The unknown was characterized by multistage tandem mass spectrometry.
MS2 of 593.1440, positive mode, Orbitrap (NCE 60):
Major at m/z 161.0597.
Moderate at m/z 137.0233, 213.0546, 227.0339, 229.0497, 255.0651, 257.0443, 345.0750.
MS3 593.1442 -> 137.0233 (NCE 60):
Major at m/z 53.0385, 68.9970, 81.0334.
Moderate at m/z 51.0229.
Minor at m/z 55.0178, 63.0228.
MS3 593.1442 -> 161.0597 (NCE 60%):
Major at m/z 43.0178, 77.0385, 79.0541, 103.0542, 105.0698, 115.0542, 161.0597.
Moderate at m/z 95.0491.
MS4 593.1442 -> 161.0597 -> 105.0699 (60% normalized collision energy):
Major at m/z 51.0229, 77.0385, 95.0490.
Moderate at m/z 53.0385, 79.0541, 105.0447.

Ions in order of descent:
C34H25O10+ -(C27H20O7)-> C7H5O3+
C34H25O10+ -(C24H16O8)-> C10H9O2+ -(C2O2)-> C8H9+
adduct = [M+H]+
formula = C34H24O10
smiles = CC12CC(c3ccc(O)cc3O1)C13OC1(c1ccc(O)cc1O)Oc1cc(-c4cc5ccc(O)cc5o4)cc(O)c1C3C2=O
name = Mulberrofuran q
main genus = Morus
